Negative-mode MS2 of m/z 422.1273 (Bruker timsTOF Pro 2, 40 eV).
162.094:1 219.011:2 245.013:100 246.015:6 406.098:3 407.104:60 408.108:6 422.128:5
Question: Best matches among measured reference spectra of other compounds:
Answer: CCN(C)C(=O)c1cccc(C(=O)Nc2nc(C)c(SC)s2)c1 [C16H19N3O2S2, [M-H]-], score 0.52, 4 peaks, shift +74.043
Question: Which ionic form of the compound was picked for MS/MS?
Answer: [M-H]-
Question: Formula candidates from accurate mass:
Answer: C23H22ClN3O3 (-0.9 ppm), C13H28ClF2N5O2S2 (+1.1 ppm), C18H31Cl2N3S2 (+2.2 ppm), C20H23ClFN3O4 (-3.6 ppm); 180 CHNOPSFCl formulas within 10 ppm
Question: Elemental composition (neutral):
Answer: C23H22ClN3O3
Question: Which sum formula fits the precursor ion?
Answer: C23H21ClN3O3-
Question: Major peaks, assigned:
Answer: 407.104 C22H18ClN3O3-, 406.098 C22H17ClN3O3-, 245.013 C12H6ClN2O2-
Question: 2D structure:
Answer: COc1ccc(-c2ccc(NC(=O)c3ccc(C(=O)NC(C)C)cc3)nc2)cc1Cl
